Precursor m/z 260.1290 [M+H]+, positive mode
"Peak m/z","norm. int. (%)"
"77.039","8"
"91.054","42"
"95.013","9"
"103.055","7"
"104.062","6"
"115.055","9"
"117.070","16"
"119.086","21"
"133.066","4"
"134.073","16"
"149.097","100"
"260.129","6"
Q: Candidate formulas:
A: C8H17N7OS (+0.8 ppm), C12H18FNO4 (-1.0 ppm), C15H17NO3 (+3.4 ppm), C9H19F2NO5 (-5.4 ppm), C10H17F4NO2 (+8.4 ppm); 14 CHNOPSFCl formulas within 10 ppm
Q: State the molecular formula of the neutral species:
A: C15H17NO3
Q: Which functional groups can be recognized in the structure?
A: amide, methoxy, benzene ring, furan
Q: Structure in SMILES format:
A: COc1ccc(C)cc1CCNC(=O)c1ccco1
Q: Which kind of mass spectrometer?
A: Bruker timsTOF Pro 2
Q: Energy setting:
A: 20/40/60 eV combined
Q: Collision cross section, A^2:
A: 156.6
